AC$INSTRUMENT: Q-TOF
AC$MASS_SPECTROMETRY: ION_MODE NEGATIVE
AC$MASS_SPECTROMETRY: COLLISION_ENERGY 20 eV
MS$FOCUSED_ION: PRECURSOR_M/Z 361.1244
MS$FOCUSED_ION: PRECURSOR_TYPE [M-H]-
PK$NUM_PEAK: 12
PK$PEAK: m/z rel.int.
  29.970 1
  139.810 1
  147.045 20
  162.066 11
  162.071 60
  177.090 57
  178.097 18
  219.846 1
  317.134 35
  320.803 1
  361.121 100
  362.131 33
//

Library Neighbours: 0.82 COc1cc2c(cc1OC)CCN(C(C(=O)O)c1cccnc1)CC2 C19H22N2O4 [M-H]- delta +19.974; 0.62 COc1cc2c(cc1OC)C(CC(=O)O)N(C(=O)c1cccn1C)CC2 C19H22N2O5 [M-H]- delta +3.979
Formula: C18H22N2O4S
Fragments: 317.134 C17H21N2O2S-; 147.045 C9H7O2-
Smiles: n1cc(CN2CCc3cc(OC)c(OC)cc3C2CC(=O)O)sc1C
